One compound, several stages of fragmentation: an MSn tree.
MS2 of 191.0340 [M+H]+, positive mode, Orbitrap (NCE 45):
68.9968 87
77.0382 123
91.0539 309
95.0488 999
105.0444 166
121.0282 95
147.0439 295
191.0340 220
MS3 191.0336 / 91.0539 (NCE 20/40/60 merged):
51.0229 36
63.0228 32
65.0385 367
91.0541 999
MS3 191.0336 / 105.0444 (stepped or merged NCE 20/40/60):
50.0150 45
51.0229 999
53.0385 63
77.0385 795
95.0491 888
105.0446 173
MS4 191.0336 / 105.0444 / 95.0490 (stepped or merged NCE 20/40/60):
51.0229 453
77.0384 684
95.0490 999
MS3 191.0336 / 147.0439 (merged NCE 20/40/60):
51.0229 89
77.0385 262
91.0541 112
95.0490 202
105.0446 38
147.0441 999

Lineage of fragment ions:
C10H7O4+, minus CO2 gives C9H7O2+
formula	C10H6O4
class	Benzopyrans / 1-benzopyrans
smiles	c1c(C(=O)O)oc2ccccc2c1=O
name	chromocarb
